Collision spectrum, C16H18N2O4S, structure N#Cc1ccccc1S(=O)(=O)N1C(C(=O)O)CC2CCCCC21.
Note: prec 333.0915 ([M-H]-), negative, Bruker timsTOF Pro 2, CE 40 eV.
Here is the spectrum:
m/e, Rel. Int.
102.035, 100
118.030, 16
165.997, 12
Ion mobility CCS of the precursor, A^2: 174.3
